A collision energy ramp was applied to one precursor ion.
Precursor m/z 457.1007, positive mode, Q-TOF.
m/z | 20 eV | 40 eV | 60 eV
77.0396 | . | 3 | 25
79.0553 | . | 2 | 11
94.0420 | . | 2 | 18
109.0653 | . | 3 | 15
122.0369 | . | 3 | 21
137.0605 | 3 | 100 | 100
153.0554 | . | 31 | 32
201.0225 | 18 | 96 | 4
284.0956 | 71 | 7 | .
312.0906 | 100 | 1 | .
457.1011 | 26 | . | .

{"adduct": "[M+H]+", "fragments": "312.0906 C14H18NO5S+, 284.0956 C13H18NO4S+, 109.0653 C7H9O+", "formula": "C20H22ClFN2O5S", "smiles": "COc1ccc(S(=O)(=O)N2CCC(C(=O)Nc3cc(Cl)ccc3F)CC2)cc1OC", "name": "N-(5-chloro-2-fluorophenyl)-1-(3,4-dimethoxybenzenesulfonyl)piperidine-4-carboxamide"}
